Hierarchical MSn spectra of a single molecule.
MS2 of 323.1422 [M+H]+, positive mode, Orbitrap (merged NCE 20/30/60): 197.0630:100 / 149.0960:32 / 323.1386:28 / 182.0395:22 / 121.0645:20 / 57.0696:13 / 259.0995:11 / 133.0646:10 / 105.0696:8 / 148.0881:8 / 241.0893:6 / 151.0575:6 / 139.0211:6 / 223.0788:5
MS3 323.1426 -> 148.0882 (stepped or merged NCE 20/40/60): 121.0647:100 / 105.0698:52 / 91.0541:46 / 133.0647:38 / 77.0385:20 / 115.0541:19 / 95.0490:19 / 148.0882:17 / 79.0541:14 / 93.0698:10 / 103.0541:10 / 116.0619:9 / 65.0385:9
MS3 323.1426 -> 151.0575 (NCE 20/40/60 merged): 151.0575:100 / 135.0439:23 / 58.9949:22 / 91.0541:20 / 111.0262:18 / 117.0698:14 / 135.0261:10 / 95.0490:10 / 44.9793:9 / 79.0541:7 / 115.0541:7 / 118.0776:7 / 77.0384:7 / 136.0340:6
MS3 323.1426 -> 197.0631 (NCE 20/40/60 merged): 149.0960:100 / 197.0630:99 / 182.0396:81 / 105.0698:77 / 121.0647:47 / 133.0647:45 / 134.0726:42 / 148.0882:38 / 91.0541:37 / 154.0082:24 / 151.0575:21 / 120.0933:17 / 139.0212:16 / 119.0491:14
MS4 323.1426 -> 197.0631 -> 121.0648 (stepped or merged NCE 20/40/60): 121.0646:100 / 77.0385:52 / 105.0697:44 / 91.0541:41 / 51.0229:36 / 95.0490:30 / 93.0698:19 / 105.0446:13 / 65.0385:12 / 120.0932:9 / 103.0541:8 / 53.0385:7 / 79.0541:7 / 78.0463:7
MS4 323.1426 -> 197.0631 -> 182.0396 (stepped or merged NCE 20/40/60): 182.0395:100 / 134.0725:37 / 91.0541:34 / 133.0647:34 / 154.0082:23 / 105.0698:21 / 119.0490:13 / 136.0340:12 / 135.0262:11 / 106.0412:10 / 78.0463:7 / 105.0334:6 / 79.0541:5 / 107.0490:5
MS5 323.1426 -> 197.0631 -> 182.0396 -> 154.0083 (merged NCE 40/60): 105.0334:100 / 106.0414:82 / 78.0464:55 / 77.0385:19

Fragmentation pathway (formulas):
C16H23N2O3S+ -(C6H11N2O2S)-> C10H12O+
C16H23N2O3S+ -(C7H12N2O3)-> C9H11S+
C16H23N2O3S+ -(C6H10N2O)-> C10H13O2S+ -(C2H4OS)-> C8H9O+
C16H23N2O3S+ -(C6H10N2O)-> C10H13O2S+ -(CH3)-> C9H10O2S+ -(C2H4)-> C7H6O2S+
Q: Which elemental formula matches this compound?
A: C16H22N2O3S
Q: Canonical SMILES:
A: CC(C)(C)c1ccc(OCC)c(S(=O)(=O)n2ccc(C)n2)c1
